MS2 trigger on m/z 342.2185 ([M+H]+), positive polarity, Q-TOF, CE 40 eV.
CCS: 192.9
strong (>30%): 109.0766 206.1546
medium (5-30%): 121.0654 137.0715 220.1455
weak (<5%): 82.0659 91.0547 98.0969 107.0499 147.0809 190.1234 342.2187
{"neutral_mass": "341.2103", "candidate_formulas": "C20H27N3O2 (+2.6 ppm), C17H28F5N (-8.7 ppm), C14H32ClN3O4 (+9.1 ppm); 29 CHNOPSFCl formulas within 10 ppm", "formula": "C20H27N3O2", "smiles": "COc1ccccc1CC1CCN(C(=O)Cc2cnn(C)c2C)CC1"}
